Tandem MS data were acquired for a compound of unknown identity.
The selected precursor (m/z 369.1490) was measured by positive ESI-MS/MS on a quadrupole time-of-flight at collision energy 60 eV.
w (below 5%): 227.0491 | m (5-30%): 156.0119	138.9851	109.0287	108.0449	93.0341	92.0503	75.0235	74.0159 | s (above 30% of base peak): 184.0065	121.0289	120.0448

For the [M+H]+ case the neutral comes to 369.1490 - 1.0073 = 368.1417 Da.
Q: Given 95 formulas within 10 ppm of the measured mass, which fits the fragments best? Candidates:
C17H22ClFN4O2 +0.5 ppm, 95%
C18H26ClN2O2P -0.9 ppm, 92%
C15H18F2N6O3 +2.4 ppm, 94%
C17H24N2O5S +3.1 ppm, 100%
C19H21N4O2P +4.1 ppm, 94%
Most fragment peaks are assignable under C17H24N2O5S, so it is kept (+3.1 ppm, RDBE 7).
Here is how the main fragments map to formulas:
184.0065 C7H6NO3S+, loss of C10H19NO2
156.0119 C6H6NO2S+, loss of C11H19NO3
138.9851 C6H3O2S+, loss of C11H22N2O3
121.0289 C7H5O2+, loss of C10H20N2O3S
120.0448 C7H6NO+, loss of C10H19NO4S
93.0341 C6H5O+, loss of C11H20N2O4S
75.0235 C6H3+, loss of C11H22N2O5S
Formula C17H24N2O5S - structure O=S(N)(=O)c1ccc(C(=O)N2CCOCC2C2CCCCC2O)cc1.
